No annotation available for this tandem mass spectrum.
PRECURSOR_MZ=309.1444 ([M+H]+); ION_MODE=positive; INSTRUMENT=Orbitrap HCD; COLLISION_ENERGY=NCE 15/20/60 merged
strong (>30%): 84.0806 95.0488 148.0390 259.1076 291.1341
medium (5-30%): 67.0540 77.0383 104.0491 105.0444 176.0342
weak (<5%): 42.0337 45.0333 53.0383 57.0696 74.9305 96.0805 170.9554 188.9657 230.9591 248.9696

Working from [M+H]+: M = 309.1444 - 1.0073 = 308.1371 Da.
Candidate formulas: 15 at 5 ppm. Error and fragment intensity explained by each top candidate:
C15H20N2O5 -0.3 ppm, 76%
C13H22F2N2O2S +0.4 ppm, 66%
C9H21N6O4P +3.0 ppm, 59%
Final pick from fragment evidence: C15H20N2O5, at -0.3 ppm, RDBE 7.
Product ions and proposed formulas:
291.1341 C15H19N2O4+, loss of water (H2O)
259.1076 C14H15N2O3+, loss of CH6O2
176.0342 C9H6NO3+, loss of C6H15NO2
148.0390 C8H6NO2+, loss of C7H15NO3
104.0491 C7H6N+, loss of C8H15NO5
95.0488 C6H7O+, loss of C9H14N2O4
84.0806 C5H10N+, loss of C10H11NO5
77.0383 C6H5+, loss of C9H16N2O5; phenyl
67.0540 C5H7+, loss of C10H14N2O5
These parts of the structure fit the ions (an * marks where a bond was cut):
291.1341 *C(C)(CCOC)CNC(=O)Cn1c(=O)oc2ccccc21
259.1076 *CCC(*)(C)CNC(=O)Cn1c(=O)oc2ccccc21
176.0342 *C(=O)Cn1c(=O)oc2ccccc21
148.0390 *Cn1c(=O)oc2ccccc21
Verdict: C(=O)(Cn1c(=O)oc2ccccc21)NCC(C)(O)CCOC (formula C15H20N2O5).
